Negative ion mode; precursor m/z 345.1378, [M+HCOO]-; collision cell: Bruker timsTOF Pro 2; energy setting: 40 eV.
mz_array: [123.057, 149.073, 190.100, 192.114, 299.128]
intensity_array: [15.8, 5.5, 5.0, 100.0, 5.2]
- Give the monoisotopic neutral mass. 300.1398
- Which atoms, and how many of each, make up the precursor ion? C14H19F2N4O4-
- Can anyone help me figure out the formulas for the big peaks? 192.114 C10H14N3O-, 123.057 C6H7N2O-
- What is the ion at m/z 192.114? C10H14N3O-
- Precursor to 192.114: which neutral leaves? C4H5F2NO3
- Molecular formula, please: C13H18F2N4O2
- Sum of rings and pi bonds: 6
- Groups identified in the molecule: methoxy; aniline nitrogen; urea; pyridine; piperazine
- Give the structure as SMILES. COc1ccnc(N2CCN(C(=O)NCC(F)F)CC2)c1
